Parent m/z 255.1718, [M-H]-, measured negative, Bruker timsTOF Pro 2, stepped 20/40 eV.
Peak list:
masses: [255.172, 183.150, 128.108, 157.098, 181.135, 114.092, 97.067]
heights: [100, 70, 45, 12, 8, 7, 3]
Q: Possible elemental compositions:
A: C13H24N2O3 (+1.5 ppm), C11H21FN6 (-8.2 ppm), C13H24F4 (-9.1 ppm)
Q: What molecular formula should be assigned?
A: C13H24N2O3
Q: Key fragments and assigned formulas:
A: 183.150 C10H19N2O-; 181.135 C10H17N2O-; 157.098 C7H13N2O2-; 128.108 C7H14NO-; 114.092 C6H12NO-
Q: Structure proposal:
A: C1CN(CCC(=O)O)CCN1C(=O)CCC(C)C
